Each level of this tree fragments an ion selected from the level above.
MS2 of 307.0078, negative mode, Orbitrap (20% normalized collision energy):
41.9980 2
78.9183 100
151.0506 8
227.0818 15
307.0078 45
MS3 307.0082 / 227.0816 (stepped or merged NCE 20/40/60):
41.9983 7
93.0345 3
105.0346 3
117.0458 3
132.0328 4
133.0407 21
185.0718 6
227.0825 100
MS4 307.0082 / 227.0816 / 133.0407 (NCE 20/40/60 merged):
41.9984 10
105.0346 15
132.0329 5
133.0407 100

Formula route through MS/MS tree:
C13H12BrN2O2-, minus BrH gives C13H11N2O2-, minus C6H6O gives C7H5N2O-
ADDUCT	[M-H]-
FORMULA	C13H13BrN2O2
SMILES	O=C1C=C(NNC(=O)c2ccccc2Br)CCC1
